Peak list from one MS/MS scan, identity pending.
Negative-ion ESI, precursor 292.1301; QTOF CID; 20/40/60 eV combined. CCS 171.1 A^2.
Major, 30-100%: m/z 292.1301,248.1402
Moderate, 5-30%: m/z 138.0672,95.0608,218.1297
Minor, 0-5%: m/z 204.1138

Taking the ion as [M-H]-, the neutral mass is 292.1301 + 1.0073 = 293.1374 Da.
Accurate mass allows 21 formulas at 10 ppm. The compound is C14H19N3O4 (-0.6 ppm, 7 rings plus double bonds).
Reading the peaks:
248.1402 C13H18N3O2-, loss of carbon dioxide (CO2)
218.1297 C12H16N3O-, loss of C2H2O3
138.0672 C6H8N3O-, loss of C8H10O3
95.0608 C5H7N2-, loss of C9H11NO4
The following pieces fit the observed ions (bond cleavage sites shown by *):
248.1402 *C12CCOCC1CN(C(=O)c1cc(CC)[nH]n1)C2
138.0672 *N(*)C(=O)c1cc(CC)[nH]n1
95.0608 *c1cc(CC)[nH]n1
Note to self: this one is CCc1cc(C(=O)N2CC3COCCC3(C(=O)O)C2)n[nH]1, C14H19N3O4.
